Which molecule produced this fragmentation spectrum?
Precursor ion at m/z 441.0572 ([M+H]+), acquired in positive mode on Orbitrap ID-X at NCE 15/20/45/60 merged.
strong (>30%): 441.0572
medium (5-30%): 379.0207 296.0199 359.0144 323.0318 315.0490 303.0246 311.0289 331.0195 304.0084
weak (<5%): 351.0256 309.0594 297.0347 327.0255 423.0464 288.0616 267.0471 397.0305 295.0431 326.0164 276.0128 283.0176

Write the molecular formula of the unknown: C18H12ClF3N4O4
Compound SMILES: Fc1cc2c(=O)c(C(=O)O)cn(-c3nc(N)c(F)cc3F)c2c(Cl)c1N1CC(O)C1
Identified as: Delafloxacin
